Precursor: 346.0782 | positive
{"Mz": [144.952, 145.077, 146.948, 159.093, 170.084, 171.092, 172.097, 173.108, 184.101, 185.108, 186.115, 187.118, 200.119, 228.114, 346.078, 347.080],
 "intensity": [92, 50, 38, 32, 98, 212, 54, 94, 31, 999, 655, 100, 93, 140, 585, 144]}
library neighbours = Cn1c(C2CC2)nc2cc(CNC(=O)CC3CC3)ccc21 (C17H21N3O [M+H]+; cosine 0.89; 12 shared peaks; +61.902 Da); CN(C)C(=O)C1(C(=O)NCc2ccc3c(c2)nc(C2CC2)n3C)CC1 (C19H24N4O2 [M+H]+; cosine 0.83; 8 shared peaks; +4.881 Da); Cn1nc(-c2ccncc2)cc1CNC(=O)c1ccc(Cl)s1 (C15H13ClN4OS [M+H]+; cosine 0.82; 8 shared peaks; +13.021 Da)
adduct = [M+H]+
neutral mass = 345.0703
formula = C17H16ClN3OS
fragments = 186.115 C12H14N2+; 185.108 C12H13N2+; 171.092 C11H11N2+
rdbe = 11
name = 5-chloro-N-[(2-cyclopropyl-1-methyl-1H-1,3-benzodiazol-5-yl)methyl]thiophene-2-carboxamide
smiles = Cn1c(C2CC2)nc2cc(CNC(=O)c3ccc(Cl)s3)ccc21
instrument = Bruker timsTOF Pro 2
collision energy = 40 eV
ccs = 188.9
